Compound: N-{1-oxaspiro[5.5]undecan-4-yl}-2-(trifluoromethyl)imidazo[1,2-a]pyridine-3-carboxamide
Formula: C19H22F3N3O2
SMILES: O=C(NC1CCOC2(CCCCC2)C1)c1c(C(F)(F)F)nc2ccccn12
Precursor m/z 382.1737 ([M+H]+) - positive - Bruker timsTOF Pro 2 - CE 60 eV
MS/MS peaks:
167.042 999
170.035 55
187.049 262
225.064 26
228.058 24
230.054 27
256.070 48
268.070 58
Ion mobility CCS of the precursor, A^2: 191.7
